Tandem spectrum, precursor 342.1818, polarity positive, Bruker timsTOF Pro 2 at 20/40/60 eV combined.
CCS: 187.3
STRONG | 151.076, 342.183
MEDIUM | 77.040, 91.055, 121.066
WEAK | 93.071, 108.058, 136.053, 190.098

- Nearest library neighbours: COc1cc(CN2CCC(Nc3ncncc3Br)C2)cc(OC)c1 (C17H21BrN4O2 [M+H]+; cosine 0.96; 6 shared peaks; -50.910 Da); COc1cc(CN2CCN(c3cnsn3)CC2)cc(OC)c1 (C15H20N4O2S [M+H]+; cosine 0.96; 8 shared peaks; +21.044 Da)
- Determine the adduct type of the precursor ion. [M+H]+
- Possible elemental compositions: C19H23N3O3 (+1.7 ppm), C16H27ClF3NO (+3.5 ppm), C14H24ClN7O (+4.2 ppm), C13H24N7O2P (+4.7 ppm), C13H25F2N3O5 (-5.0 ppm); 40 CHNOPSFCl formulas within 10 ppm
- Formula: C19H23N3O3
- What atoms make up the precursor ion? C19H24N3O3+
- Note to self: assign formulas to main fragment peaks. 151.076 C9H11O2+, 121.066 C8H9O+, 91.055 C7H7+, 77.040 C6H5+
- Do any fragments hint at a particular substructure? 91.055 = benzyl/tropylium; 77.040 = phenyl
- Output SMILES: COc1cc(CN2CCC(NC(=O)c3cccnc3)C2)cc(OC)c1
- Library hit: N-{1-[(3,5-dimethoxyphenyl)methyl]pyrrolidin-3-yl}pyridine-3-carboxamide
